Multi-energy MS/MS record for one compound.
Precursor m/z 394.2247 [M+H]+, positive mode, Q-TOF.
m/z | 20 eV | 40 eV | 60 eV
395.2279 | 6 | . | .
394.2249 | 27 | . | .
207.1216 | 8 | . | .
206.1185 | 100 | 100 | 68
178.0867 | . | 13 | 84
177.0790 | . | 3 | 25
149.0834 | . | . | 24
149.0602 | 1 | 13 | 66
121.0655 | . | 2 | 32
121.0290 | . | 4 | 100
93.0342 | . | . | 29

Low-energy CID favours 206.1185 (C12H16NO2+), whereas high-energy CID favours 121.0290 (C7H5O2+).
Give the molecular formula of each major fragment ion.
206.1185 C12H16NO2+; 178.0867 C10H12NO2+; 149.0602 C9H9O2+; 121.0655 C8H9O+; 121.0290 C7H5O2+; 93.0342 C6H5O+
Write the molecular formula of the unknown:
C22H27N5O2
What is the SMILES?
CCOc1cccc(C(=O)N(C)CCN2CCN(c3ccc(C#N)nc3)CC2)c1
Compound:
N-{2-[4-(6-cyanopyridin-3-yl)piperazin-1-yl]ethyl}-3-ethoxy-N-methylbenzamide
